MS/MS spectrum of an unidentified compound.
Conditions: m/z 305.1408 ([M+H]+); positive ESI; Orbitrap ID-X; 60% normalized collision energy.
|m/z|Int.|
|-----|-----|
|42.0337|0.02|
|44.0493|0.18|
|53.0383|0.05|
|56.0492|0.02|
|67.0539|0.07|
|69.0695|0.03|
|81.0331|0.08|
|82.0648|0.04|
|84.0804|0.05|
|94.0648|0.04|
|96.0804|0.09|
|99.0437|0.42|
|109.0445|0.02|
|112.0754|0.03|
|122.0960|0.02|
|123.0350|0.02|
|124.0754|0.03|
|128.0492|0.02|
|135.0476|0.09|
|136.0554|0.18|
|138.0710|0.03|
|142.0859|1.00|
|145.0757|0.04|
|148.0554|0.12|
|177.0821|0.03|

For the [M+H]+ case the neutral comes to 305.1408 - 1.0073 = 304.1335 Da.
17 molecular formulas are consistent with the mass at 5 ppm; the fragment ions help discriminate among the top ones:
C15H17FN4O2 -0.1 ppm, 100%
C16H21N2O2P -1.8 ppm, 83%
C12H18F2N4O3 -3.9 ppm, 92%
C8H14F2N10O +5.0 ppm, 47%
Taking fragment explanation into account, C15H17FN4O2 ranks highest (-0.1 ppm; RDBE 9).
Formulas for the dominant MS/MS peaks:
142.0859 C7H12NO2+, loss of C8H6FN3
99.0437 C5H7O2+, loss of C10H11FN4
96.0804 C6H10N+, loss of C9H8FN3O2
94.0648 C6H8N+, loss of C9H10FN3O2
84.0804 C5H10N+, loss of C10H8FN3O2; tetrahydropyridinium (piperidine type)
81.0331 C5H5O+, loss of C10H13FN4O
67.0539 C5H7+, loss of C10H11FN4O2
53.0383 C4H5+, loss of C11H13FN4O2
44.0493 C2H6N+, loss of C13H12FN3O2
Name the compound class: Organoheterocyclic compounds > Azoles > Triazoles
The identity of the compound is O=C(O)C1CCN(Cc2cnnn2-c2ccccc2F)CC1, formula C15H17FN4O2.
